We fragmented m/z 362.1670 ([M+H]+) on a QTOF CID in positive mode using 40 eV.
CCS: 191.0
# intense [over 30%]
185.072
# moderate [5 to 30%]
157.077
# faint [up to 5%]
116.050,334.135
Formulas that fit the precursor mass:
C22H20FN3O (+1.9 ppm), C14H24FN5O3S (+3.7 ppm), C11H29Cl2N7S (+4.2 ppm), C13H26ClF2N3O4 (+4.8 ppm), C15H27ClF3NO3 (-9.5 ppm); 65 CHNOPSFCl formulas within 10 ppm
What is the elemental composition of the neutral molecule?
C22H20FN3O
Give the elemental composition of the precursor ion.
C22H21FN3O+
Peak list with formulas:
185.072 C11H9N2O+, 116.050 C8H6N+
What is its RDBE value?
14
Structural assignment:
Cc1ccnn1-c1ccc(C(=O)N2CC3(CCC3)c3c(F)cccc32)cc1
Title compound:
4'-fluoro-1'-[4-(5-methyl-1H-pyrazol-1-yl)benzoyl]-1',2'-dihydrospiro[cyclobutane-1,3'-indole]
